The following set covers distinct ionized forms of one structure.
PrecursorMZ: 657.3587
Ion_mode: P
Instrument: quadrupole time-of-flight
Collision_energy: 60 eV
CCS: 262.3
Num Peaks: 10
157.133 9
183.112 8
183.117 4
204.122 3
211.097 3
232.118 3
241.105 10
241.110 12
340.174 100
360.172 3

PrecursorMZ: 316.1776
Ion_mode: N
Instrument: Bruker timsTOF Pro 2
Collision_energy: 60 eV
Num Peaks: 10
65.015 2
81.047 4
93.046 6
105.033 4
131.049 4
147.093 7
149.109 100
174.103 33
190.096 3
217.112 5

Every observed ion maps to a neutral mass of 317.1847 from 657.3587 as [2M+Na]+; 317.1849 from 316.1776 as [M-H]-.
{"formula": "C16H23N5O2", "fragments": "from the [M-H]- precursor, 149.109 C9H13N2-, 147.093 C9H11N2-, 93.046 C5H5N2-, 81.047 C4H5N2-", "smiles": "CC(=O)NC(C)(C)c1noc(-c2cc(C3CCCCC3)n[nH]2)n1"}
